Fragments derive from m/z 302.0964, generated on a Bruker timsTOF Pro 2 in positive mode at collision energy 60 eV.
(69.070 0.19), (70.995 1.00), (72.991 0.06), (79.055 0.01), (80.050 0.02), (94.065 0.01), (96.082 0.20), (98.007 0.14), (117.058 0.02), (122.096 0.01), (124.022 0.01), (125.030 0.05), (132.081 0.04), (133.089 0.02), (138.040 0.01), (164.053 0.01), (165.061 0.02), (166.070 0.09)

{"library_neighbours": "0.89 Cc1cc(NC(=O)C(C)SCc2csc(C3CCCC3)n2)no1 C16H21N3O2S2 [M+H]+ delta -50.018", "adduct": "[M+H]+", "formula": "C15H15N3O2S", "fragments": "166.070 C9H12NS+; 125.030 C6H7NS+; 98.007 C4H4NS+; 69.070 C5H9+", "rdbe": "10", "smiles": "O=c1oc2cccnc2n1Cc1csc(C2CCCC2)n1", "name": "3-[(2-cyclopentyl-1,3-thiazol-4-yl)methyl]-2H,3H-[1,3]oxazolo[4,5-b]pyridin-2-one"}
